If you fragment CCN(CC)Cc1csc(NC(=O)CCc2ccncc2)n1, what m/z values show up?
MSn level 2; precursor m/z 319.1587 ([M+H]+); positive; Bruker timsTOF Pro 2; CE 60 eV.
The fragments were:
77.039 <5> 78.035 <8> 79.055 <5> 93.058 <4> 106.066 <100> 113.018 <5> 134.061 <4>
Ion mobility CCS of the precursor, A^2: 165.1
